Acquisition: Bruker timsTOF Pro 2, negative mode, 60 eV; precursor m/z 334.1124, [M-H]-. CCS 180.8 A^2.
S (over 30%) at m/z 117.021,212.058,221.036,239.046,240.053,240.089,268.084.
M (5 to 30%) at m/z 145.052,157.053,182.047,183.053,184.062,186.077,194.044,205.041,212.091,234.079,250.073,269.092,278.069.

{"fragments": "278.069 C14H8N5O2-, 268.084 C13H10N5O2-, 240.089 C12H10N5O-, 234.079 C13H8N5-, 117.021 C5HN4-", "formula": "C15H15F2N5O2", "groups": "methoxy; aniline nitrogen; benzene ring; imidazole; pyrimidine", "smiles": "CCn1cnc2c(Nc3ccc(OC(F)F)c(OC)c3)ncnc21"}
